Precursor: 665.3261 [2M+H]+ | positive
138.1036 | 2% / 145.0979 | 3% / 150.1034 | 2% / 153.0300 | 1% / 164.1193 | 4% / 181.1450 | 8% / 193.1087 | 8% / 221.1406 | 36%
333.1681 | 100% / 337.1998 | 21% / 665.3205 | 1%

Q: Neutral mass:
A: 332.1597
Q: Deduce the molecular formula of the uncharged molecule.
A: C15H20N6O3
Q: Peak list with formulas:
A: 333.1681 C15H21N6O3+; 221.1406 C11H17N4O+; 181.1450 C9H17N4+
Q: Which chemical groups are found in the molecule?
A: amide
Q: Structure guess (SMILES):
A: CC(NC(=O)Cn1[nH]c(=O)ccc1=O)c1nnc2n1CCCCC2
Q: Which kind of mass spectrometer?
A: Bruker timsTOF Pro 2
Q: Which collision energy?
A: stepped 20/40/60 eV
Q: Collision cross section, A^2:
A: 239.7
